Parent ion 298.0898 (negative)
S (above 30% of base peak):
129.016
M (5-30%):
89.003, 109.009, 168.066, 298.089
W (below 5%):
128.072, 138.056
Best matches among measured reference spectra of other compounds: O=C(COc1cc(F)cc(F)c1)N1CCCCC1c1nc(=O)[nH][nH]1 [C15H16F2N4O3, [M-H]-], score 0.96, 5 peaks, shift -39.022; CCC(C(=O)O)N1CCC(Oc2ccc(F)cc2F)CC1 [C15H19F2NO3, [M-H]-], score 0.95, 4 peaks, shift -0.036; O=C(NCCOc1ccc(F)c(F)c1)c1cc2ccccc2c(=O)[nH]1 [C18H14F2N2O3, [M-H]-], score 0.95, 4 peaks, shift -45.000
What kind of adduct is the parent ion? [M-H]-
State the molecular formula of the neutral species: C14H15F2NO4
Give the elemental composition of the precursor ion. C14H14F2NO4-
Resolved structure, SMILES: O=C(COc1ccc(F)cc1F)NC1(C(=O)O)CCCC1
MS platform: Bruker timsTOF Pro 2
Collision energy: 20/40/60 eV combined
Collision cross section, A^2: 166.5
